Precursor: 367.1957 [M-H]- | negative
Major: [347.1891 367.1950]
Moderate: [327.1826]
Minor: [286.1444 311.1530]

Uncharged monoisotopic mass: 368.2024
What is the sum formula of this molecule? C18H26F2N4O2
Elemental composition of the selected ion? C18H25F2N4O2-
Neutral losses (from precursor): FH (hydrogen fluoride) to 347.1891
Contained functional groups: amide; lactam; pyrazole
Resolved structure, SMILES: C1(C(=O)NC2CC(C)N(c3cnn(C)c3)C2=O)CC(F)(F)CCC1(C)C
Instrument: Bruker timsTOF Pro 2
Collision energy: 20 eV
CCS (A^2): 191.8
